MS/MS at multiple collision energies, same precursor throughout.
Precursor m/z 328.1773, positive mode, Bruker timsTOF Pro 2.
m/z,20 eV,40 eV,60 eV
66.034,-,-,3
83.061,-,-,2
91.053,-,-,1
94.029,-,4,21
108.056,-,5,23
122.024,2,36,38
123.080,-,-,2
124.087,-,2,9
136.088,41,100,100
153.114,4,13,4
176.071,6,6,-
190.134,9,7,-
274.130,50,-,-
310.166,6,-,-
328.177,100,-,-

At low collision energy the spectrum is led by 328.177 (C17H22N5O2+); at high energy, 136.088 (C7H10N3+) takes over.
- How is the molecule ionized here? [M+H]+
- Interpreted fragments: 274.130 C13H16N5O2+, 153.114 C7H13N4+, 136.088 C7H10N3+, 122.024 C6H4NO2+, 108.056 C5H6N3+, 94.029 C5H4NO+
- Proposed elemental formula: C17H21N5O2
- 2D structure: O=C(NCCc1nnc2n1CCC2)c1ccc(OCC2CC2)nc1
